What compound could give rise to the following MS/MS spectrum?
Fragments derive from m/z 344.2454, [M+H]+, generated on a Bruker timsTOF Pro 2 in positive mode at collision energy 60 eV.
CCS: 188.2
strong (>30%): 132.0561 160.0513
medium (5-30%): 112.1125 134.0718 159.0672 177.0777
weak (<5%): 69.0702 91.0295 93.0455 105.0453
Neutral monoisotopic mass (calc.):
343.2372
Formula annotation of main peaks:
177.0777 C8H9N4O+; 160.0513 C8H6N3O+; 134.0718 C7H8N3+; 132.0561 C7H6N3+; 112.1125 C7H14N+
Name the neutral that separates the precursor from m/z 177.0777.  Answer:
C11H21N
Which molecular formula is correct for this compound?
C19H29N5O
Unsaturation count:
8
Structural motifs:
amide; tertiary amine; pyridine; imidazole
Can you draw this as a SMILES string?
O=C(NC(C)(C)CCN1CCCCCC1)c1cnc2c(c1)ncn2C
